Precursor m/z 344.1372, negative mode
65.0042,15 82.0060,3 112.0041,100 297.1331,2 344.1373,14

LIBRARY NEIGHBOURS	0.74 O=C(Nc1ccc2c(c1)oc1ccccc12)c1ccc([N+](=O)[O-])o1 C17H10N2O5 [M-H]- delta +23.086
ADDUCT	[M-H]-
CANDIDATE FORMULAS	C13H20FN5O5 (-1.1 ppm), C16H19N5O4 (+2.2 ppm), C11H19F4N5O3 (+6.0 ppm), C13H23N5O4S (-7.5 ppm), C13H20F5N3O2 (-9.0 ppm); 54 CHNOPSFCl formulas within 10 ppm
FORMULA	C16H19N5O4
SMILES	Cc1cc(N2CCC(NC(=O)c3ccc([N+](=O)[O-])o3)CC2)nc(C)n1
INSTRUMENT	Bruker timsTOF Pro 2
COLLISION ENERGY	20/40/60 eV combined
CCS	192.4
